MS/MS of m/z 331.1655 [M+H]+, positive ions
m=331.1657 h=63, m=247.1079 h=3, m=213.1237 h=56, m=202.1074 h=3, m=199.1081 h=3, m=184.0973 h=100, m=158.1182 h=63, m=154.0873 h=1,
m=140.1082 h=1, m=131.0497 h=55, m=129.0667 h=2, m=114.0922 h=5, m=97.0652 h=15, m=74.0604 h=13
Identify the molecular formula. C18H22N2O4
Substructures: urea, benzene ring, morpholine, furan
Please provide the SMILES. O=C(NCc1coc2ccccc12)N1CCOC2(CCCOC2)C1
Instrument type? Bruker timsTOF Pro 2
Which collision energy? 20 eV
CCS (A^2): 172.7
